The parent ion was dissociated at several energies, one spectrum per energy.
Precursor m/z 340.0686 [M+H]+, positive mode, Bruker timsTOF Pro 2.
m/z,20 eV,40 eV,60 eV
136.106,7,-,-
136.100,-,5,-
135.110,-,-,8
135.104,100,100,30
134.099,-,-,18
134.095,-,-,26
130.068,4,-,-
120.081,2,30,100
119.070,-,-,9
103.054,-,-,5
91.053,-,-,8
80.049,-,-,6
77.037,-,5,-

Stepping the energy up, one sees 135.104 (C9H13N+) lose its lead to 120.081 (C8H10N+).
FRAGMENTS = 135.104 C9H13N+; 134.095 C9H12N+; 120.081 C8H10N+
FORMULA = C15H17NO4S2
SMILES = Cc1ccc(C)c(N(C)S(=O)(=O)c2cc(C)c(C(=O)O)s2)c1
NAME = 5-[(2,5-dimethylphenyl)(methyl)sulfamoyl]-3-methylthiophene-2-carboxylic acid
